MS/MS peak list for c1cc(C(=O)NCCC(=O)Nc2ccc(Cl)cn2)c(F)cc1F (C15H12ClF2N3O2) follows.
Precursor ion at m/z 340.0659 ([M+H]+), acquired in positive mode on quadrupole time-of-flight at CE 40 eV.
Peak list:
over 30%: m/z 141.015
5 to 30%: m/z 129.022, 165.022
up to 5%: m/z 111.995, 158.042, 170.042, 183.032
